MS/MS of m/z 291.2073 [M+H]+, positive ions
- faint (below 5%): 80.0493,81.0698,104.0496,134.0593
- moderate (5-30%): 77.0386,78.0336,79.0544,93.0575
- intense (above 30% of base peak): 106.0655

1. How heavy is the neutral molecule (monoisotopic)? 290.1994
2. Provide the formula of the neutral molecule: C17H26N2O2
3. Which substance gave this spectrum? N-(1-cyclohexyl-3-hydroxypropan-2-yl)-3-(pyridin-4-yl)propanamide
4. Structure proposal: O=C(CCc1ccncc1)NC(CO)CC1CCCCC1
5. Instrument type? Bruker timsTOF Pro 2
6. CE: 60 eV
7. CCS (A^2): 180.2
